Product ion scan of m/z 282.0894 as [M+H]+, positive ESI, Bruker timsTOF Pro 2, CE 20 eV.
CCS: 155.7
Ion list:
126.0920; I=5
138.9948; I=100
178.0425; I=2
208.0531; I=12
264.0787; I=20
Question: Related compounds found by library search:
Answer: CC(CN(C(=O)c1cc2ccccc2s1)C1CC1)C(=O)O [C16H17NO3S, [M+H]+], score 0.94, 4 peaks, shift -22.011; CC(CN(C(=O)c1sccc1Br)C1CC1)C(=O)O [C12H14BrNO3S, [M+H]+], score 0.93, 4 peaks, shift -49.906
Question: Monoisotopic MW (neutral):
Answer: 281.0819
Question: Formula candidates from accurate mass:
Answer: C14H16ClNO3 (+0.9 ppm), C7H16ClN7OS (-1.5 ppm), C8H17ClN5O2P (+4.6 ppm); 31 CHNOPSFCl formulas within 10 ppm
Question: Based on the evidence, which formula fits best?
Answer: C14H16ClNO3
Question: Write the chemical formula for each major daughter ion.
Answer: 264.0787 C14H15ClNO2+; 208.0531 C11H11ClNO+; 138.9948 C7H4ClO+; 126.0920 C7H12NO+
Question: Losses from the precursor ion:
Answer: H2O (water) to 264.0787
Question: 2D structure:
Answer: O=C(c1ccccc1Cl)N(CC(C)C(=O)O)C1CC1
Question: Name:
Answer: 3-[1-(2-chlorophenyl)-N-cyclopropylformamido]-2-methylpropanoic acid
